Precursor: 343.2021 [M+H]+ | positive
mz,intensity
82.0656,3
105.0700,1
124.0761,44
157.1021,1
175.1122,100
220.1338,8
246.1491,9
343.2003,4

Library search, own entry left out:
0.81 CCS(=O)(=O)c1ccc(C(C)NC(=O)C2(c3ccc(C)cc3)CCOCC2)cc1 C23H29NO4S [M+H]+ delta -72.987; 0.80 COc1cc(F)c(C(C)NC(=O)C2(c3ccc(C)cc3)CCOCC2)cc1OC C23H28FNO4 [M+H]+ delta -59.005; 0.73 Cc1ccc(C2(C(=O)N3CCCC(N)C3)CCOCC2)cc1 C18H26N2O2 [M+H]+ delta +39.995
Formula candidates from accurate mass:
C20H26N2O3 (+1.4 ppm), C17H27FN2O4 (-1.9 ppm), C15H27ClN6O (+3.9 ppm), C13H23FN8O2 (+5.9 ppm), C16H32ClFO4 (-7.3 ppm); 39 CHNOPSFCl formulas within 10 ppm
What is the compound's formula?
C20H26N2O3
Q: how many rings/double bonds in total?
9
Any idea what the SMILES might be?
Cc1ccc(C2(C(=O)NC(C)c3c(C)noc3C)CCOCC2)cc1
Instrument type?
Bruker timsTOF Pro 2
Energy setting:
20 eV
CCS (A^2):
179.1
